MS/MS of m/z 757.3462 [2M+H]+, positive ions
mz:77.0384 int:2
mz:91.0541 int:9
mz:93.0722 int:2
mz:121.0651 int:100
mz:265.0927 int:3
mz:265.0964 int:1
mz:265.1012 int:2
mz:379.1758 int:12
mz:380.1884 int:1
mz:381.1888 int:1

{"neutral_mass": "378.1692", "formula": "C21H22N4O3", "fragments": "379.1758 C21H23N4O3+; 121.0651 C8H9O+; 91.0541 C7H7+", "smiles": "COc1ccccc1Cn1cnc2cc(C(=O)N3CC(C)(C(N)=O)C3)ccc21", "name": "1-{1-[(2-methoxyphenyl)methyl]-1H-1,3-benzodiazole-5-carbonyl}-3-methylazetidine-3-carboxamide", "instrument": "Bruker timsTOF Pro 2", "collision_energy": "60 eV", "ccs": "270.3"}
